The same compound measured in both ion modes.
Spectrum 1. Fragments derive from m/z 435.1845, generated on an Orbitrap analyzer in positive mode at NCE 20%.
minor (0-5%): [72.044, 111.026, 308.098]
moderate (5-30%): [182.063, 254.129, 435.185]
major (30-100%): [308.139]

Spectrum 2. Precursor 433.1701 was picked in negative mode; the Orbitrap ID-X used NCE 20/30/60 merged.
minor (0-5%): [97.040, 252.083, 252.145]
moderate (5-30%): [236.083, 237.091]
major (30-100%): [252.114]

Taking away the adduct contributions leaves 434.1772 from 435.1845 as [M+H]+, 434.1774 from 433.1701 as [M-H]-.
FORMULA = C24H26N4O2S
FRAGMENTS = from the [M-H]- precursor, 252.114 C15H14N3O-; 236.083 C14H10N3O-
SMILES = c1csc(CCNC(=O)CCn2ccn3nc(-c4ccc(C(C)C)cc4)cc3c2=O)c1
